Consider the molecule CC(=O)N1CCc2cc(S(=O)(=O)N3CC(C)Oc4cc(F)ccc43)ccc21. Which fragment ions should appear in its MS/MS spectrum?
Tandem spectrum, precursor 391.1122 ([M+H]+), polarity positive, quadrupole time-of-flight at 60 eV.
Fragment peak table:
83.0296 (4, C5H4F+), 91.0546 (8, C7H7+), 111.0248 (5, C6H4FO+), 117.0577 (3, C8H7N+), 118.0655 (100, C8H8N+), 121.0453 (2, C8H6F+), 134.0605 (4, C8H8NO+), 138.0357 (28, C7H5FNO+), 138.0718 (2, C8H9FN+), 151.0434 (12), 161.0844 (25), 166.0673 (6, C9H9FNO+)
CCS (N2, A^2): 192.6
